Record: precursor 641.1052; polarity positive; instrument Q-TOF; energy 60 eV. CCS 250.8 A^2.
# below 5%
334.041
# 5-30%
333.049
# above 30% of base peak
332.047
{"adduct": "[2M+Na]+", "neutral_mass": "309.0572", "formula": "C16H11N3O2S"}
